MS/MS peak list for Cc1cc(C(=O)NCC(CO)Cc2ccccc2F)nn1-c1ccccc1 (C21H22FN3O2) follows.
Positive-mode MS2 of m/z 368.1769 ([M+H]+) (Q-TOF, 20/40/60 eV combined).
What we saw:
- abundant: 368.178, 185.072
- less abundant: 159.092, 144.045, 130.066, 118.065, 116.050, 109.045, 89.039
- low abundance: 350.167, 184.064, 157.077, 149.077, 142.053, 91.054, 77.039
Collision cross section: 191.1
